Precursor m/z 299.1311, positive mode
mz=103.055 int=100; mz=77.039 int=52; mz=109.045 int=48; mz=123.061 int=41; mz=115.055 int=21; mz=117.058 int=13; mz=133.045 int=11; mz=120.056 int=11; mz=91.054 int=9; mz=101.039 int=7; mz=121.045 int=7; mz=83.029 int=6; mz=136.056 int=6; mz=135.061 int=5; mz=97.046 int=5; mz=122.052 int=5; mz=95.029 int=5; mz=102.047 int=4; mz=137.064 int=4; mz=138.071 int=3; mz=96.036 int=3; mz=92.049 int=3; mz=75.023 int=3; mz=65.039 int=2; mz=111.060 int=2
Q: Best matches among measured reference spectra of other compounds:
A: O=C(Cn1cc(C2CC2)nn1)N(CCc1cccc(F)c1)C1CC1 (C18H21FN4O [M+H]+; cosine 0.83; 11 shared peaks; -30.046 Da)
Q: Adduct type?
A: [M+H]+
Q: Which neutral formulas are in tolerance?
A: C13H16F2N4O2 (-1.0 ppm), C16H15FN4O (+2.8 ppm), C12H20F2O6 (+3.5 ppm), C19H14N4 (+6.6 ppm); 32 CHNOPSFCl formulas within 10 ppm
Q: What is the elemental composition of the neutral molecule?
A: C16H15FN4O
Q: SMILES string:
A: O=C(Cn1nnc2ccccc21)NCCc1cccc(F)c1
Q: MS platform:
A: Bruker timsTOF Pro 2
Q: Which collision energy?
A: 60 eV
Q: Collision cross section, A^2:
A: 164.2
